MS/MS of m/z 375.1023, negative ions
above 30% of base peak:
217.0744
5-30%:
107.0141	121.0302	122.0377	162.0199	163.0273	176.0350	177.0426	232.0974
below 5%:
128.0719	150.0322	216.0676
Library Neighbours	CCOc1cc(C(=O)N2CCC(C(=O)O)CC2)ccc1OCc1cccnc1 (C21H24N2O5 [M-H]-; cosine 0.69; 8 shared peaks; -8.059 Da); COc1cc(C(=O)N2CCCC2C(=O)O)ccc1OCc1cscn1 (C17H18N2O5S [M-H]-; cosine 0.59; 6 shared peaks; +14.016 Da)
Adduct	[M-H]-
Candidate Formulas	C18H20N2O5S (+0.8 ppm), C17H18FN4O3P (-1.3 ppm), C13H20F4N2O4S (+4.2 ppm), C9H19F3N8OS2 (+5.4 ppm), C15H21F5O3S (-9.5 ppm); 137 CHNOPSFCl formulas within 10 ppm
Formula	C18H20N2O5S
Precursor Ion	C18H19N2O5S-
Smiles	COc1cc(C(=O)N2CCC(C(=O)O)CC2)ccc1OCc1cscn1
Instrument	Bruker timsTOF Pro 2
Collision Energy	60 eV
Ccs	180.6
